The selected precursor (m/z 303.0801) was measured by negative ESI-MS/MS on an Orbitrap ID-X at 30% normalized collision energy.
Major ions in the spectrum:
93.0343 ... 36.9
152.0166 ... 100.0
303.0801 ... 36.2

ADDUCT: [M-H]-
FORMULA: C15H16N2O3S
SMILES: Cc1sc(NC(=O)COc2ccccc2)c(C(N)=O)c1C
